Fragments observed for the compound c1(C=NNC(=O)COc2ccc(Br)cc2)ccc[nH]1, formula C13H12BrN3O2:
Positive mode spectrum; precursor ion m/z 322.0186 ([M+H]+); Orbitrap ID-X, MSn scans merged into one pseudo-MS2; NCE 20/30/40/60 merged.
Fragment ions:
**high [over 30%]** 322.0188, 151.0738, 122.0712, 120.0445, 94.0526, 93.0447, 92.0495, 92.0369
